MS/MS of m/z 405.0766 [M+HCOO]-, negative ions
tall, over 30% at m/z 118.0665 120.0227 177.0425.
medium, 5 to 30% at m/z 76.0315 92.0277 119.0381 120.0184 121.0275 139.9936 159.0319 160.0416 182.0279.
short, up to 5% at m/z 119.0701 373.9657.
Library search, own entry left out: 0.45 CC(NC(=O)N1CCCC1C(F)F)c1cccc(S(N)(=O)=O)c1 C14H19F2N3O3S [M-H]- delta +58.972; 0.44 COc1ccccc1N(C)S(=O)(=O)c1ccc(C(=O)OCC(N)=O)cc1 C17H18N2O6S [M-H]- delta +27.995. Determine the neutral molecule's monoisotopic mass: 360.0780. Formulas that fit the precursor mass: C17H16N2O5S (+1.1 ppm), C16H19Cl2FN2O2 (-6.6 ppm), C12H14ClFN6O4 (+9.7 ppm); 135 CHNOPSFCl formulas within 10 ppm. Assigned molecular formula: C17H16N2O5S. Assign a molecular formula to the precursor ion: C18H17N2O7S-. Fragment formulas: 182.0279 C8H8NO2S-; 120.0227 C7H4O2-; 118.0665 C8H8N-. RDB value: 11. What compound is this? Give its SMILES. NC(=O)COC(=O)c1cccc(S(=O)(=O)N2CCc3ccccc32)c1. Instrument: Bruker timsTOF Pro 2. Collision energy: 60 eV. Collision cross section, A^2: 184.4.
